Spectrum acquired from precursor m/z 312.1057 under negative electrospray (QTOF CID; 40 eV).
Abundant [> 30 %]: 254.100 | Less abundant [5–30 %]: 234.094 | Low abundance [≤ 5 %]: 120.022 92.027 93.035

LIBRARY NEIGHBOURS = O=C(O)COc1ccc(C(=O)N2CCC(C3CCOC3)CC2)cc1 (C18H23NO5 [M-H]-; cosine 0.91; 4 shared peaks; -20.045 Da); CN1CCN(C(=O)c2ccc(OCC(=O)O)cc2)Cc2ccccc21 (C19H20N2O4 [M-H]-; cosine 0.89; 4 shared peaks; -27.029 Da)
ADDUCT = [M-H]-
NEUTRAL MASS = 313.1126
FORMULA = C15H17F2NO4
SMILES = O=C(O)COc1ccc(C(=O)N2CCC(C(F)F)CC2)cc1
NAME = 2-{4-[4-(difluoromethyl)piperidine-1-carbonyl]phenoxy}acetic acid
